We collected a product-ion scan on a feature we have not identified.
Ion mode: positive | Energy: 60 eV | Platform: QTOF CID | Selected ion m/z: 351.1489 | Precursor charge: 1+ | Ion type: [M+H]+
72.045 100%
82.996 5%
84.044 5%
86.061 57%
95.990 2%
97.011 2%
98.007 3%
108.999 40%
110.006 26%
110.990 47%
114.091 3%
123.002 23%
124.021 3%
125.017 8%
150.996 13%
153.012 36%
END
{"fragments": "153.012 C6H5N2OS+, 86.061 C4H8NO+, 72.045 C3H6NO+", "formula": "C16H22N4O3S", "smiles": "CCN(C(=O)N1CCOCC1c1nnc(-c2cccs2)o1)C(C)C"}
